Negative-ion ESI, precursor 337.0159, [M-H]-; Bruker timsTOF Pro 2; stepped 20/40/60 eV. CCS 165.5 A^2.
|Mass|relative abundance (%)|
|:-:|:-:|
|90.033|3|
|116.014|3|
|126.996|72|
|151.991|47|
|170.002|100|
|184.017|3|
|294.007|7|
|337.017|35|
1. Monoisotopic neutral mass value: 338.0225
2. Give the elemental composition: C15H12Cl2N2O3
3. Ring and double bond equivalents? 10
4. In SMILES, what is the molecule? NC(=O)CNC(=O)c1c(Cl)cccc1Oc1ccccc1Cl
